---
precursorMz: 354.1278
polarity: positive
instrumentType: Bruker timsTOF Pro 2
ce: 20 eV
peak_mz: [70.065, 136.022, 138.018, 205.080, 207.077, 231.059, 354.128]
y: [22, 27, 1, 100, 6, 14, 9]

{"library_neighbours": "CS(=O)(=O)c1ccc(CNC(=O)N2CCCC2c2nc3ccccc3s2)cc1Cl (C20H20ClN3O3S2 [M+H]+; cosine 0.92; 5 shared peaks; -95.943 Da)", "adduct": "[M+H]+", "neutral_mass": "353.1198", "formula": "C19H19N3O2S", "smiles": "c1ccc(O)cc1CNC(=O)N1CCCC1c1nc2ccccc2s1"}
